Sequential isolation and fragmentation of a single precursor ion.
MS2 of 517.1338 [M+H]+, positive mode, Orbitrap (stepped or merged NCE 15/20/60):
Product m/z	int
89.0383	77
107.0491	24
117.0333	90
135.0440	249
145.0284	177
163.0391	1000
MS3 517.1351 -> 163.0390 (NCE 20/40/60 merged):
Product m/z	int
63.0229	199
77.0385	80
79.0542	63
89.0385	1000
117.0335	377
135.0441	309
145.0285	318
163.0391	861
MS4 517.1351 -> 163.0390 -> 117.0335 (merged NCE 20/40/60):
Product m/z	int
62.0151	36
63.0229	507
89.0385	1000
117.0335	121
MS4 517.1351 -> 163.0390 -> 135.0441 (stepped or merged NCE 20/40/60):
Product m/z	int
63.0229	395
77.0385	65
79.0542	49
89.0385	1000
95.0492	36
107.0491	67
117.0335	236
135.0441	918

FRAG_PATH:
C25H25O12+ -(C16H18O9)-> C9H7O3+ -(CH2O2)-> C8H5O+
C25H25O12+ -(C16H18O9)-> C9H7O3+ -(CO)-> C8H7O2+
1. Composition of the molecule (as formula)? C25H24O12
2. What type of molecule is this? Organic oxygen compounds > Organooxygen compounds > Alcohols and polyols
3. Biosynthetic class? Shikimates and Phenylpropanoids; Phenylpropanoids (C6-C3)
4. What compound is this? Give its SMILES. O=C(C=Cc1ccc(O)c(O)c1)OC1CC(OC(=O)C=Cc2ccc(O)c(O)c2)(C(=O)O)CC(O)C1O
5. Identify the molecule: Cynarin
6. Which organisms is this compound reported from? Echinacea angustifolia, Cynara cardunculus, Echinacea purpurea and 7 more
